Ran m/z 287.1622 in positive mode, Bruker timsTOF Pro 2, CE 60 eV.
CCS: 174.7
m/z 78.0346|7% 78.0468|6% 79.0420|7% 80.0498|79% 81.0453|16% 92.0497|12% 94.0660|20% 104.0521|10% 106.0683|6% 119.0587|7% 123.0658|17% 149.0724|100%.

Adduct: [M+H]+
Formula: C14H18N6O
Fragments: 149.0724 C8H9N2O+; 81.0453 C4H5N2+; 80.0498 C5H6N+
Rdbe: 9
Smiles: CC1c2nncn2CCN1C(=O)c1cc(C2CC2)nn1C
